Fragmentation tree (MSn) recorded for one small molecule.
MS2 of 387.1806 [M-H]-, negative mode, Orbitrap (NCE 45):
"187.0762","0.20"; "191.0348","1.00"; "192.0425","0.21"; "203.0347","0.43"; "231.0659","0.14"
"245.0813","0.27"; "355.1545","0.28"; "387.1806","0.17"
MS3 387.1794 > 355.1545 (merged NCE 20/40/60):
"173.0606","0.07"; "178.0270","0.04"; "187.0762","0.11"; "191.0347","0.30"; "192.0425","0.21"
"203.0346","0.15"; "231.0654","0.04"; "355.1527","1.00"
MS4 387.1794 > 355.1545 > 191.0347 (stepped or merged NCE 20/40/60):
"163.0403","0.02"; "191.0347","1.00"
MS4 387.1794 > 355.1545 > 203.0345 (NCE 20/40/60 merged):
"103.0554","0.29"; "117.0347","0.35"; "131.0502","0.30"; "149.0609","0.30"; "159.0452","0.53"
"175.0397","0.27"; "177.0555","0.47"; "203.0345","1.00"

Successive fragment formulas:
C22H27O6- -(CH4O)-> C21H23O5- -(C11H16O)-> C10H7O4-
- Empirical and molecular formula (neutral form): C22H28O6
- Canonical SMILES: COc1c(C)c2c(c(O)c1CC=C(C)CCC=C(C)CCC(=O)O)C(=O)OC2
- Which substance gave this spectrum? Mycophenolic acid IV
